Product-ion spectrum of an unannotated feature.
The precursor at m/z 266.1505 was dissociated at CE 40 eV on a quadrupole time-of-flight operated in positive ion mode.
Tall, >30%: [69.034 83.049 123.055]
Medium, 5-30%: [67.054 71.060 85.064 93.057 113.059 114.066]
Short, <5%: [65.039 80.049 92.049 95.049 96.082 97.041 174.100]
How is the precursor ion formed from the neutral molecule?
[M+H]+
Give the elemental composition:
C13H19N3O3
2D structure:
CCC1(C(=O)N(C)Cc2noc(C3CC3)n2)COC1
